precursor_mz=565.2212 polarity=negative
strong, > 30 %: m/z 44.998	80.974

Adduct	[M+HCOO]-
Formula	C28H37ClO7
Fragments	44.998 CHO2-
Class	Pregnane steroids
Smiles	CCC(=O)OCC(=O)C1(OC(=O)CC)C(C)CC2C3CCC4=CC(=O)C=CC4(C)C3(Cl)C(O)CC21C
Name	Beclomethasone dipropionate
Instrument	Orbitrap ID-X
Collision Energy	NCE 20
